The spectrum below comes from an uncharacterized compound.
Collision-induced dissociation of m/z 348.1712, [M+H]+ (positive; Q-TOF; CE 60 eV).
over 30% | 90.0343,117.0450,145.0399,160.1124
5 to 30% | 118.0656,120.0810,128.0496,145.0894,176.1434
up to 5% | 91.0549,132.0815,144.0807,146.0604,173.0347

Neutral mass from [M+H]+: 348.1712 - 1.0073 = 347.1639 Da.
The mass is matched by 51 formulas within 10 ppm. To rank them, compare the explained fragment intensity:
C21H21N3O2 +1.6 ppm, 100%
C18H22FN3O3 -1.7 ppm, 100%
C16H22ClN7 +4.0 ppm, 100%
C14H18FN9O +6.0 ppm, 100%
Tied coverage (C21H21N3O2 / C16H22ClN7). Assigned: C21H21N3O2 | +1.6 ppm | RDBE 13
Sub-formulas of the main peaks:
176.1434 C12H18N+, loss of C9H4N2O2
160.1124 C11H14N+, loss of C10H8N2O2
145.0399 C8H5N2O+, loss of C13H17NO
120.0810 C8H10N+, loss of C13H12N2O2
117.0450 C7H5N2+, loss of C14H17NO2
Cleavage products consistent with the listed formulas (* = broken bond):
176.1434 *N1CCc2cc(C(C)(C)C)ccc21
145.0399 *c1n[nH]c(=O)c2ccccc12
120.0810 *c1ccc2c(c1)CCN2*
All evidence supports C21H21N3O2 with the connectivity CC(C)(C)c1ccc2c(c1)CCN2C(=O)c1n[nH]c(=O)c2ccccc12.
Isomers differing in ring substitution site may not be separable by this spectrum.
